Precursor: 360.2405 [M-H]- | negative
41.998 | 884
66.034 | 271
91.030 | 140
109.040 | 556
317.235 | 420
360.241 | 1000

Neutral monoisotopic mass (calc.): 361.2478
Candidate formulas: C19H31N5O2 (0.0 ppm), C14H32ClN9 (+2.4 ppm), C18H35NO6 (+3.7 ppm), C17H36N3O3P (-4.6 ppm); 7 CHNOPSFCl formulas within 5 ppm
Molecular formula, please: C19H31N5O2
Interpreted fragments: 317.235 C18H29N4O-, 109.040 C5H5N2O-, 91.030 C5H3N2-, 66.034 C4H4N-, 41.998 CNO-
Which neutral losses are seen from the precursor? CHNO (isocyanic acid) to 317.235
Structurally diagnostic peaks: 41.998 = cyanate
Which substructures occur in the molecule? amide, tertiary amine, piperidine
Suggested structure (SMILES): C1(N2CCC(CCNC(=O)c3ccc(C(N)=O)[nH]3)CC2)CCN(C)CC1
Instrument: Orbitrap ID-X
CE: NCE 45%
